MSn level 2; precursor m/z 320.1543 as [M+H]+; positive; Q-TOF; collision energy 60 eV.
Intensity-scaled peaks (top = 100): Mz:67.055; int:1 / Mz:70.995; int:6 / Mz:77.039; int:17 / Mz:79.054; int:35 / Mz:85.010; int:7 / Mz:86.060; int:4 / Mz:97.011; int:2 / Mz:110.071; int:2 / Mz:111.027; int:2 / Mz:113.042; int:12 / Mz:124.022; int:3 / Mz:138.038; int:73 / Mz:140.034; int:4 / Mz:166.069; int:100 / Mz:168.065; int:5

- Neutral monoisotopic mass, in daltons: 319.1467
- Which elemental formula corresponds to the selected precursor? C15H22N5OS+
- Which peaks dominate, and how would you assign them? 166.069 C9H12NS+; 138.038 C7H8NS+; 86.060 C4H8NO+
- How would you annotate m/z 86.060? C4H8NO+
- The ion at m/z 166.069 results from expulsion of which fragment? C6H10N4O
- Candidate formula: C15H21N5OS
- how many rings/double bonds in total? 8
- Does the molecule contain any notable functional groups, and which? amide; thiazole
- Putative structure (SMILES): c12sc(C(C)NC(=O)CCCn3cncn3)nc1CCCC2
